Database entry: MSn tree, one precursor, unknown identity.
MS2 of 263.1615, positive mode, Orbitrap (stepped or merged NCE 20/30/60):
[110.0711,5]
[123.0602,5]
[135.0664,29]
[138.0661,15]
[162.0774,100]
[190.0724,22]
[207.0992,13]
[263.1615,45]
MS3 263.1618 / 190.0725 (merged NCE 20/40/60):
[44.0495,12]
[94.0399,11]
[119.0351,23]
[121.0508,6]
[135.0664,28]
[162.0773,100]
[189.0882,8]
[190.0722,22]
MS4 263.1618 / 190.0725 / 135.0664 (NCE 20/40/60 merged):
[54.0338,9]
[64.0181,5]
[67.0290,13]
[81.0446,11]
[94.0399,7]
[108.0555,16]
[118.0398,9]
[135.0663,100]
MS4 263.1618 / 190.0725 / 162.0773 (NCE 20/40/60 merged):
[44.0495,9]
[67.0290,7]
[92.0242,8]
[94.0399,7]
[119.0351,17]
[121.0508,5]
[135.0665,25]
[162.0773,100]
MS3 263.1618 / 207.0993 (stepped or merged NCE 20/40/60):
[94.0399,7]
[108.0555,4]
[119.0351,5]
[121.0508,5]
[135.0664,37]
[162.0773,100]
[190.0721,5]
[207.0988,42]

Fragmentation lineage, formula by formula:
C12H19N6O+, minus C4H11N gives C8H8N5O+, minus C2HNO gives C6H7N4+
C12H19N6O+, minus C4H11N gives C8H8N5O+, minus CO gives C7H8N5+
C12H19N6O+, minus C4H8 gives C8H11N6O+
1. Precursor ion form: [M+H]+
2. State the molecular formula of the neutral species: C12H18N6O
3. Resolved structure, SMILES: CC(Nc1ncnc2nc[nH]c12)C(=O)NC(C)(C)C
